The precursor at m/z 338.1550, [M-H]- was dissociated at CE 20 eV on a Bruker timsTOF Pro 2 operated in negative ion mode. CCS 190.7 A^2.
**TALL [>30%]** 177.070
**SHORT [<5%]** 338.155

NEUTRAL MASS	339.1617
FORMULA	C16H25N3O3S
SMILES	CCc1ccccc1CNC(=O)N1CCC(CS(N)(=O)=O)CC1
